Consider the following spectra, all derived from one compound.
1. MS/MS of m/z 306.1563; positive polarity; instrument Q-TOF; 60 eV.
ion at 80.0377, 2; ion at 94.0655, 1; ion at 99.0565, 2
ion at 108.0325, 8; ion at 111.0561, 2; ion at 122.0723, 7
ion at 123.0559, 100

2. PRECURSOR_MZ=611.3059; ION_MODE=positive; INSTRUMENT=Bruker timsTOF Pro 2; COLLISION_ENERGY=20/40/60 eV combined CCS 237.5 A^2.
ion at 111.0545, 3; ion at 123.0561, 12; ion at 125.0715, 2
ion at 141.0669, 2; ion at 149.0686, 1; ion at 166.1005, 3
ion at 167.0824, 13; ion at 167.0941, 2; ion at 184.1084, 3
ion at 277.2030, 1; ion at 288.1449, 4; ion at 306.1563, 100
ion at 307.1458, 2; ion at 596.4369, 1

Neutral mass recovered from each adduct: 305.1490 from 306.1563 as [M+H]+, 305.1493 from 611.3059 as [2M+H]+.
Question: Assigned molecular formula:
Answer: C14H19N5O3
Question: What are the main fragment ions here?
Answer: from the [M+H]+ precursor, 123.0559 C6H7N2O+, 122.0723 C6H8N3+
Question: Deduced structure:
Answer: CCc1cc(C(=O)NC2COCC2Oc2cnn(C)c2)[nH]n1
